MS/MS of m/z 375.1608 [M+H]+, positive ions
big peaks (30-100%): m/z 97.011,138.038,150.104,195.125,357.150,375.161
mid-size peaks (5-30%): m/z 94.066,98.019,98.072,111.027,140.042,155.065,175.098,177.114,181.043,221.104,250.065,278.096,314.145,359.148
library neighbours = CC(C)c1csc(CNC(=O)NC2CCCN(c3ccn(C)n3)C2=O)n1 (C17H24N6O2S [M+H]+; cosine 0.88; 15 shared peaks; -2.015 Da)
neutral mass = 374.1525
formula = C17H22N6O2S
name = 3-[(4-cyclopropyl-1,3-thiazol-2-yl)methyl]-1-[1-(1-methyl-1H-pyrazol-3-yl)-2-oxopiperidin-3-yl]urea
smiles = Cn1ccc(N2CCCC(NC(=O)NCc3nc(C4CC4)cs3)C2=O)n1
instrument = Bruker timsTOF Pro 2
collision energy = 20/40/60 eV combined
ccs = 178.1
